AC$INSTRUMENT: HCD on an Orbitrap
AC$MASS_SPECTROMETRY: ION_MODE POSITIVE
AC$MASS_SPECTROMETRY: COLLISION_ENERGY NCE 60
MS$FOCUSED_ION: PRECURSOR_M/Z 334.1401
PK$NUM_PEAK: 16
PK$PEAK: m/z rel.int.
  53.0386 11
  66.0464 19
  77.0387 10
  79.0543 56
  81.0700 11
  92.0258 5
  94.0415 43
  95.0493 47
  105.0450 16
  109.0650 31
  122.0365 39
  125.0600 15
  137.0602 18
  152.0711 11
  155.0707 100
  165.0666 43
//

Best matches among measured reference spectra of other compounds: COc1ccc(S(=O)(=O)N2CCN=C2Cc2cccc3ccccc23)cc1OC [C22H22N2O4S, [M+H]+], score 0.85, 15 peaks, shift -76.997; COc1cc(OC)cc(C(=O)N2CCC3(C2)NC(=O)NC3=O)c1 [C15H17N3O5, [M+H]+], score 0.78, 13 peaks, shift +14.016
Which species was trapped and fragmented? [M+H]+
Formula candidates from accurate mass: C12H15F4N7 (+1.0 ppm), C16H19N3O5 (+1.1 ppm), C17H23N3S2 (-1.5 ppm), C9H22ClF2N7S (+4.3 ppm); 28 CHNOPSFCl formulas within 5 ppm
Proposed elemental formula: C16H19N3O5
Which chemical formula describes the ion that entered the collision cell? C16H20N3O5+
List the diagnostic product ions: 77.0387 = phenyl
Structure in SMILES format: CCNC(=O)c1nn(-c2ccc(OC)c(OC)c2)c(OC)cc1=O
Compound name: 1-(3,4-DIMETHOXYPHENYL)-N-ETHYL-6-METHOXY-4-OXO-1,4-DIHYDROPYRIDAZINE-3-CARBOXAMIDE
